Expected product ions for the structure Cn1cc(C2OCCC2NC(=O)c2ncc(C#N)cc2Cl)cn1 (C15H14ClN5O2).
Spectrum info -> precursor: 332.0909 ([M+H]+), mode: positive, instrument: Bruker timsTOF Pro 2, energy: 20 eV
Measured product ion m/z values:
+++ [over 30%] | 250.0381 [C11H9ClN3O2+]
++ [5 to 30%] | 95.0605 [C5H7N2+]; 149.0952; 150.1028 [C8H12N3+]; 151.0871 [C8H11N2O+]; 206.0119 [C9H5ClN3O+]; 232.0277 [C11H7ClN3O+]; 296.0701 [C15H11ClN5+]; 314.0813 [C15H13ClN5O+]; 332.0914 [C15H15ClN5O2+]
+ [up to 5%] | 121.0762 [C7H9N2+]; 123.0556 [C6H7N2O+]; 133.0767 [C8H9N2+]; 164.9856 [C7H2ClN2O+]; 176.0826 [C9H10N3O+]; 302.0803 [C14H13ClN5O+]
